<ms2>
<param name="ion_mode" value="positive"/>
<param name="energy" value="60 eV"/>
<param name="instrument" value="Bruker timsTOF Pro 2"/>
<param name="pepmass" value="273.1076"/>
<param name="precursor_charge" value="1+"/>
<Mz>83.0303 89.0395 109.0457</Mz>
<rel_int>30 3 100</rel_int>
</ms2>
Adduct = [M+H]+
Formula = C12H17FN2O2S
Groups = tertiary amine; sulfonamide; benzene ring; piperazine; aryl fluoride
Smiles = CS(=O)(=O)N1CCN(Cc2ccc(F)cc2)CC1
Name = 1-[(4-fluorophenyl)methyl]-4-methanesulfonylpiperazine
